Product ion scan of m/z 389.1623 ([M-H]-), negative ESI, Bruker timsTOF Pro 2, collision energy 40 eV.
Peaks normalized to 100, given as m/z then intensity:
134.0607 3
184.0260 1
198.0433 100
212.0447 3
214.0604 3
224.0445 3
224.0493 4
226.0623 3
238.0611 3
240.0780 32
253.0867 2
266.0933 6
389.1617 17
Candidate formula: C22H22N4O3
Structural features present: methoxy, tertiary amine, aniline nitrogen, benzene ring, piperazine, furan, pyrimidine
What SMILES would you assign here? COc1ccccc1N1CCN(Cc2nc3c(oc4ccccc43)c(=O)[nH]2)CC1
